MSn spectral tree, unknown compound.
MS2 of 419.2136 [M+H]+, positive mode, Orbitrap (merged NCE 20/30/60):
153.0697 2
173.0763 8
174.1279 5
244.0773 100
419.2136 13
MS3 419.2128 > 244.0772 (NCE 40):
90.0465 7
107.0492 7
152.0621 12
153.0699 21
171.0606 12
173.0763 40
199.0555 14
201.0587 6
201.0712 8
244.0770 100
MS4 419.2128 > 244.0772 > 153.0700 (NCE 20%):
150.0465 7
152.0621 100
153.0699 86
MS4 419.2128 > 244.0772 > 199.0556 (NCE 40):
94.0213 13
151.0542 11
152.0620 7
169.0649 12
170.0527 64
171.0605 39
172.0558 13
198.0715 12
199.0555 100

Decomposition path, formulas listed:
C26H28FN2O2+ -(C12H17N)-> C14H11FNO2+ -(C2H2FNO2)-> C12H9+
C26H28FN2O2+ -(C12H17N)-> C14H11FNO2+ -(CH3NO)-> C13H8FO+
Formula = C26H27FN2O2
Class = Diphenylethers
Name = Aticaprant
Smiles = Cc1cc(C)cc(C2CCCN2Cc2ccc(Oc3ccc(C(N)=O)cc3F)cc2)c1
